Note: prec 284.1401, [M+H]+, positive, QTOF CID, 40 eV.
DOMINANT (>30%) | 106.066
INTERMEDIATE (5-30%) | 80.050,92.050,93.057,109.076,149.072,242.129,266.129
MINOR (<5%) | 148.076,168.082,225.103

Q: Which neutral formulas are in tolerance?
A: C16H17N3O2 (+2.6 ppm), C13H21N3O2S (-9.3 ppm), C9H22FN5S2 (+9.7 ppm); 20 CHNOPSFCl formulas within 10 ppm
Q: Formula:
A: C16H17N3O2
Q: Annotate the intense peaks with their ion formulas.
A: 266.129 C16H16N3O+; 242.129 C14H16N3O+; 149.072 C8H9N2O+; 109.076 C6H9N2+; 106.066 C7H8N+; 93.057 C6H7N+; 92.050 C6H6N+; 80.050 C5H6N+
Q: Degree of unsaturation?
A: 10
Q: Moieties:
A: amide, benzene ring, pyridine
Q: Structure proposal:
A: CC(=O)Nc1ccc(CC(=O)NCc2ccncc2)cc1
